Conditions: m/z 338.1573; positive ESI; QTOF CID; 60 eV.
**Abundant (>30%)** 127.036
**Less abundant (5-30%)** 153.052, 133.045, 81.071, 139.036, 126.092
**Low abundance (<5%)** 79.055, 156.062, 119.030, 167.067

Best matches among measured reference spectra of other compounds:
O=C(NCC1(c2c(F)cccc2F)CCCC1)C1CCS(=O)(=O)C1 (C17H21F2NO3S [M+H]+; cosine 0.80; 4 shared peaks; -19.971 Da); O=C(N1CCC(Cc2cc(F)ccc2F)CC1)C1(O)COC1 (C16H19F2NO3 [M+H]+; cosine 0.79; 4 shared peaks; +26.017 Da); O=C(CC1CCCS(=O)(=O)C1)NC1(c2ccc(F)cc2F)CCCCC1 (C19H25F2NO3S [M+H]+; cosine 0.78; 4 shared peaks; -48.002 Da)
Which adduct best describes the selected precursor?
[M+H]+
Empirical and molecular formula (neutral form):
C18H21F2NO3
Fragment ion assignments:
153.052 C9H7F2+; 139.036 C8H5F2+; 127.036 C7H5F2+; 126.092 C7H12NO+; 81.071 C6H9+
Index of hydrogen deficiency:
8
Assigned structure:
O=C(O)C1CCC(NC(=O)C2(c3c(F)cccc3F)CCC2)CC1
